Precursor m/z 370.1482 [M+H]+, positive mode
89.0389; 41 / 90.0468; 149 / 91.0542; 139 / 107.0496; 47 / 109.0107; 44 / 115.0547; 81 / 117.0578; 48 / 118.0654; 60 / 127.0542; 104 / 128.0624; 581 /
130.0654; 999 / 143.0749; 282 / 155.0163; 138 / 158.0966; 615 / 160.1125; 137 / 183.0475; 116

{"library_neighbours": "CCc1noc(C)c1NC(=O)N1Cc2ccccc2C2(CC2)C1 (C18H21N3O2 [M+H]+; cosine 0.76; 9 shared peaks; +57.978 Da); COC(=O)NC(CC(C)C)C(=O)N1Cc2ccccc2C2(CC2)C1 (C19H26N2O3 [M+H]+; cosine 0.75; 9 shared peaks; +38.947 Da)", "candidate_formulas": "C16H18F3N5O2 (-0.9 ppm), C21H23NO3S (+2.9 ppm), C15H23ClF3N3O2 (-5.9 ppm); 80 CHNOPSFCl formulas within 10 ppm", "formula": "C21H23NO3S", "diagnostic_ions": "91.0542 = benzyl/tropylium", "groups": "amide; sulfone; benzene ring", "smiles": "CCS(=O)(=O)c1cccc(CC(=O)N2Cc3ccccc3C3(CC3)C2)c1", "instrument": "Bruker timsTOF Pro 2", "collision_energy": "60 eV", "ccs": "192.9"}
